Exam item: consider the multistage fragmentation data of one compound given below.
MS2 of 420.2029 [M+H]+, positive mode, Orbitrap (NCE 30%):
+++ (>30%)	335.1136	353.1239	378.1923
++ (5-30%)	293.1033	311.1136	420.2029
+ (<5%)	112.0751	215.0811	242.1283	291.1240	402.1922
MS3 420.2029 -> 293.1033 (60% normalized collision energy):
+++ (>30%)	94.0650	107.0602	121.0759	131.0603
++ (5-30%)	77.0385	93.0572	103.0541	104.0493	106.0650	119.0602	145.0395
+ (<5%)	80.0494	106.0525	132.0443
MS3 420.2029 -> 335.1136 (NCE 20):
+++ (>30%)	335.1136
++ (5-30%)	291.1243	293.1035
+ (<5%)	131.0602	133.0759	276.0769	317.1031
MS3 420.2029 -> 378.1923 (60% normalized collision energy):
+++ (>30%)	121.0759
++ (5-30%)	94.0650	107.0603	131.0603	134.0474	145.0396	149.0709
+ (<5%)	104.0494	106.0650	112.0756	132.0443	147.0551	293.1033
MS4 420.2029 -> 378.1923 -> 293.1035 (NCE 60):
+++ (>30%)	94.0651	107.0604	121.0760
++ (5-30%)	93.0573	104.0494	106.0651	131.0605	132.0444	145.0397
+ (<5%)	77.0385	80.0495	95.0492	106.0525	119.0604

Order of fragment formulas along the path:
C23H26N5O3+ -(C7H13NO)-> C16H13N4O2+
C23H26N5O3+ -(C5H11N)-> C18H15N4O3+
C23H26N5O3+ -(C2H2O)-> C21H24N5O2+ -(C5H11N)-> C16H13N4O2+
Question: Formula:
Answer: C23H25N5O3
Question: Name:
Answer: N-(4-ACETAMIDOPHENYL)-2-[3-(PIPERIDINE-1-CARBONYL)-1H-INDAZOL-1-YL]ACETAMIDE
Question: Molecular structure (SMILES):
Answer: CC(=O)Nc1ccc(NC(=O)Cn2nc(C(=O)N3CCCCC3)c3ccccc32)cc1
